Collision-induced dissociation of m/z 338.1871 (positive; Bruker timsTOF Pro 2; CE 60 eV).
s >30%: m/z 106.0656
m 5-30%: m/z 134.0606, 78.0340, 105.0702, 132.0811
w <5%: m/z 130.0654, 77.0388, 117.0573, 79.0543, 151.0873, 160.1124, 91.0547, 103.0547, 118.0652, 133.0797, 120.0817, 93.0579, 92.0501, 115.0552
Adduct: [M+H]+
Candidate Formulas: C20H23N3O2 (+2.4 ppm), C13H20FN9O (+6.9 ppm), C15H21F2N7 (-8.4 ppm); 30 CHNOPSFCl formulas within 10 ppm
Formula: C20H23N3O2
Fragments: 134.0606 C8H8NO+, 132.0811 C9H10N+, 106.0656 C7H8N+, 105.0702 C8H9+, 78.0340 C5H4N+
Diagnostic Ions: 91.0547 = benzyl/tropylium, 77.0388 = phenyl
Smiles: O=C1NCCCN(C(=O)CCc2ccccn2)C1Cc1ccccc1
